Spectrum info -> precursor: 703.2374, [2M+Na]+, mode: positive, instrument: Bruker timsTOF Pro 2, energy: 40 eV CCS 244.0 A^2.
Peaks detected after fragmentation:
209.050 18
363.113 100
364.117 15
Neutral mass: 340.1235. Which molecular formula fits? C16H18F2N2O4. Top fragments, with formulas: 209.050 C8H8F2N2NaO+. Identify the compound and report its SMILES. CC(=O)Nc1cc(NC(=O)CC2(C(=O)O)CCCC2)c(F)cc1F.
